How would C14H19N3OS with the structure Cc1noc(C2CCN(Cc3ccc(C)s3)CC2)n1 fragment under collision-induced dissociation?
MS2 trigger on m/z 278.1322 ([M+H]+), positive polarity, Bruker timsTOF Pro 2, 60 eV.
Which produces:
Strong (over 30%): [77.039, 111.027]
Medium (5 to 30%): [67.054, 78.046]
Weak (up to 5%): [65.039, 85.010]
CCS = 162.3
